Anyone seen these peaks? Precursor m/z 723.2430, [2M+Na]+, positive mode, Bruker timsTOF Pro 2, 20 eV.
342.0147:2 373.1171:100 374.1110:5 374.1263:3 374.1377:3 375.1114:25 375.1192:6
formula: C15H19ClN6O2
rdbe: 9
